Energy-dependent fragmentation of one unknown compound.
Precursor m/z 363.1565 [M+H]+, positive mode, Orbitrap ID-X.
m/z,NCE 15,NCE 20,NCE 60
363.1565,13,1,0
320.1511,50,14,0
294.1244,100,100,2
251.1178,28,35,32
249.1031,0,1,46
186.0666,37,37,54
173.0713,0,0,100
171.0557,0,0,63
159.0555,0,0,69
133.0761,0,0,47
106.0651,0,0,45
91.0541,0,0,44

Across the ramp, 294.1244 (C17H16N3O2+) is the base peak at the low end and 173.0713 (C10H9N2O+) at the high end.
Fragments	320.1511 C18H18N5O+; 294.1244 C17H16N3O2+; 251.1178 C16H15N2O+; 249.1031 C16H13N2O+; 186.0666 C10H8N3O+; 173.0713 C10H9N2O+; 171.0557 C10H7N2O+; 159.0555 C9H7N2O+
Formula	C19H18N6O2
Smiles	O=C(N)N1CCc2cc(NC(=O)c3ccccc3Cn3cncn3)ccc21
